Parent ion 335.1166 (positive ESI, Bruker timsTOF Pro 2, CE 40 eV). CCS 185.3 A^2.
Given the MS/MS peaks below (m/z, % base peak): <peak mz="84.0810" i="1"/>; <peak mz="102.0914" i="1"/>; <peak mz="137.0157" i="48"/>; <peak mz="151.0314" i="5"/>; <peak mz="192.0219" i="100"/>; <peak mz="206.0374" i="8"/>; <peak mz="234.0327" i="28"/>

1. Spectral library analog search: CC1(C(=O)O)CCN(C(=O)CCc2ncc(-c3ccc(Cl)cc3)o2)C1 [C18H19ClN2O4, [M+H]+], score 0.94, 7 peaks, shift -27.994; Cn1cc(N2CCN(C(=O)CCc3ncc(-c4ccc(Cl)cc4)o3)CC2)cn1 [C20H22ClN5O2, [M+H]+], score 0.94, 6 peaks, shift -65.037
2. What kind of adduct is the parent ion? [M+H]+
3. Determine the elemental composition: C17H19ClN2O3
4. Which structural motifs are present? amide; alcohol; benzene ring; aryl chloride
5. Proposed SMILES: CCC1(O)CN(C(=O)CCc2ncc(-c3ccc(Cl)cc3)o2)C1
